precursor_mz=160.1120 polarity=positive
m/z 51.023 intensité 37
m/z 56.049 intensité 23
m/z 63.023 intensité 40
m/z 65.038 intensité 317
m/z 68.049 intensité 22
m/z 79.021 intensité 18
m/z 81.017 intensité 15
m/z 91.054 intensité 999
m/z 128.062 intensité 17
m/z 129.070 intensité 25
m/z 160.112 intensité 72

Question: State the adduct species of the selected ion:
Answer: [M+H]+
Question: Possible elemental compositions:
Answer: C11H13N (-0.5 ppm)
Question: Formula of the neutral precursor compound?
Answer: C11H13N
Question: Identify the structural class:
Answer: Benzene and substituted derivatives / Phenylmethylamines
Question: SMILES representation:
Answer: C#CCN(C)Cc1ccccc1
Question: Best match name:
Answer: pargyline
Question: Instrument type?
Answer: Orbitrap ID-X, MSn scans merged into one pseudo-MS2
Question: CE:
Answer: merged NCE 20/30/40/60
